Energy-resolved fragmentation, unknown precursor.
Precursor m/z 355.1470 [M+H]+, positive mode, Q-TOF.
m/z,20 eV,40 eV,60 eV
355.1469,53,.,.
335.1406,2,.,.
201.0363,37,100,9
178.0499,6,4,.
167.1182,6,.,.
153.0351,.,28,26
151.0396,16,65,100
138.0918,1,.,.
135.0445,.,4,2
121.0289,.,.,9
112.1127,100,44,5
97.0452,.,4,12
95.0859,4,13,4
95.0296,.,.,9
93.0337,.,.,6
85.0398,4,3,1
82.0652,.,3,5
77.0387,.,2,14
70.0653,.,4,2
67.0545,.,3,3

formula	C17H20F2N2O4
smiles	O=C(NCc1cc2c(cc1OC(F)F)OCO2)NCC1(C2CC2)CC1
